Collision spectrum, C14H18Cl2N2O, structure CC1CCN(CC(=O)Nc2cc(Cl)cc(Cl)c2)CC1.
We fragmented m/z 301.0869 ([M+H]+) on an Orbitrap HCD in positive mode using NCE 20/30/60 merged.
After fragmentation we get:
#MZ;Abundance;Ion
44.0494;10;C2H6N+
69.0696;7;C5H9+
70.0648;22;C4H8N+
112.1117;100;C7H14N+
301.0869;68;C14H19Cl2N2O+
